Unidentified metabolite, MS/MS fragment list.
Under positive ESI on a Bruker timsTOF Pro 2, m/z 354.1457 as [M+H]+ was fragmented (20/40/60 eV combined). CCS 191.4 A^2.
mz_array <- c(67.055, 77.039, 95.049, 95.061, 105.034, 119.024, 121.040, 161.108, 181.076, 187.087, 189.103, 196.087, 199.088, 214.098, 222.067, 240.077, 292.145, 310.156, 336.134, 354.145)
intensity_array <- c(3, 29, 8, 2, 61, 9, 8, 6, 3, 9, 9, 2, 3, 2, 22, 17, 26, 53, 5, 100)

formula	C19H19N3O4
smiles	O=C(Nc1ccc(NC(=O)C2(C(=O)O)CCCC2)cn1)c1ccccc1
